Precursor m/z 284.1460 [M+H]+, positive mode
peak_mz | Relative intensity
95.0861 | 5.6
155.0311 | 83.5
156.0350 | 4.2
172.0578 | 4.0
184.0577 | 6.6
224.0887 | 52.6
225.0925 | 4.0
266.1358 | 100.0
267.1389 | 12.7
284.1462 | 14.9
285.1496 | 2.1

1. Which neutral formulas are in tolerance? C15H19F2NO2 (+1.2 ppm), C9H22ClN5O3 (-8.5 ppm), C21H17N (+9.3 ppm); 18 CHNOPSFCl formulas within 10 ppm
2. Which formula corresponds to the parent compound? C15H19F2NO2
3. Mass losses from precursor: H2O (water) to 266.1358
4. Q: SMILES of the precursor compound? Cc1cc(F)c(C(=O)N2CCCC2CC(C)O)cc1F
5. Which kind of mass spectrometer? Bruker timsTOF Pro 2
6. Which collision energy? 20 eV
7. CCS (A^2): 161.3
